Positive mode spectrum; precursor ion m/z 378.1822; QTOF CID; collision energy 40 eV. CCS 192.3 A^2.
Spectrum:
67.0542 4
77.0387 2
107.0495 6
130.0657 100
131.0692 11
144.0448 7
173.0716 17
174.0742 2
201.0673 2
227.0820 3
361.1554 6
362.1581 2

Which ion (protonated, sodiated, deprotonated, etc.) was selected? [M+H]+. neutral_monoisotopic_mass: 377.1739. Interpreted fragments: 173.0716 C10H9N2O+, 144.0448 C9H6NO+, 130.0657 C9H8N+. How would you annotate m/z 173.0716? C10H9N2O+. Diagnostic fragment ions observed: 130.0657 = indolylmethyl (quinolinium); 77.0387 = phenyl. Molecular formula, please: C22H23N3O3. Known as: 1-({[(1s,3s)-3-(phenoxymethyl)cyclobutyl]carbamoyl}methyl)-1H-indole-3-carboxamide. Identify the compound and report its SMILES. NC(=O)c1cn(CC(=O)NC2CC(COc3ccccc3)C2)c2ccccc12.
